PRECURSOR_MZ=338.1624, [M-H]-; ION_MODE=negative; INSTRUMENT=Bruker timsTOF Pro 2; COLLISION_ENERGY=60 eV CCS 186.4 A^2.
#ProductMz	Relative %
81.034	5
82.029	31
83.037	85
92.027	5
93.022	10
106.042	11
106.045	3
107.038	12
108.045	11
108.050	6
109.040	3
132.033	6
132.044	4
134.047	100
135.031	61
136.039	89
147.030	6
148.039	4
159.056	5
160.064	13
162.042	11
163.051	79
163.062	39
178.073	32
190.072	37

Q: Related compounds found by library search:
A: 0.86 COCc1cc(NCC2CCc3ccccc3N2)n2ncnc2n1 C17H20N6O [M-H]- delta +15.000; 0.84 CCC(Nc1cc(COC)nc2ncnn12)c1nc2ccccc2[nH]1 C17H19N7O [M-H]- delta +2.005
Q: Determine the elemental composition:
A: C18H21N5O2
Q: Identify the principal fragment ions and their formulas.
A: 190.072 C8H8N5O-; 178.073 C7H8N5O-; 163.062 C7H7N4O-; 160.064 C7H6N5-; 134.047 C5H4N5-
Q: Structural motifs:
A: methoxy, benzene ring, pyrimidine
Q: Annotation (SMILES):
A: COCc1cc(NCC2CCOC2c2ccccc2)n2ncnc2n1
Q: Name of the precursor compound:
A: 5-(methoxymethyl)-N-{[(2S,3R)-2-phenyloxolan-3-yl]methyl}-[1,2,4]triazolo[1,5-a]pyrimidin-7-amine
